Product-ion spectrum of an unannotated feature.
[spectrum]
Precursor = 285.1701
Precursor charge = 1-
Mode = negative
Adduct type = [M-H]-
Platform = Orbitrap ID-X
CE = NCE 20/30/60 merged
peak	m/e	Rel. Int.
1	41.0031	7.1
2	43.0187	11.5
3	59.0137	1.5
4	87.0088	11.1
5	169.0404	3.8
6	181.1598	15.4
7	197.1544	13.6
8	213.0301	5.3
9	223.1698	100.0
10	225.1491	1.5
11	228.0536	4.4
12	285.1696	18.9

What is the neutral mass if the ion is [M-H]-? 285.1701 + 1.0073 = 286.1774 Da.
Only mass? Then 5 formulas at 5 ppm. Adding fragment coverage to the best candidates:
C9H19FN10 -1.5 ppm, 0%
C15H26O5 -2.3 ppm, 92%
C11H22F4N4 -2.4 ppm, 0%
C16H27FOS +2.5 ppm, 19%
C8H23FN6O4 +3.1 ppm, 8%
C16H27FOS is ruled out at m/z 223.1698, a fragment that C15H26O5 explains as C14H23O2-.
Most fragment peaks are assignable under C15H26O5, so it is kept (-2.3 ppm, RDBE 3).
The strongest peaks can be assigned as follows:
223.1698 C14H23O2-, loss of CH2O3
197.1544 C12H21O2-, loss of C3H4O3
181.1598 C12H21O-, loss of C3H4O4
87.0088 C3H3O3-, loss of C12H22O2
43.0187 C2H3O-, loss of C13H22O4
41.0031 C2HO-, loss of C13H24O4
For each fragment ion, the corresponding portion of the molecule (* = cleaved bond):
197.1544 *C(CCCCCCCCC=C)C(=O)O
87.0088 *C(O)CC(=O)O
ID: C(CCCC=C)CCCCC(C(=O)O)C(O)CC(=O)O  FORMULA: C15H26O5
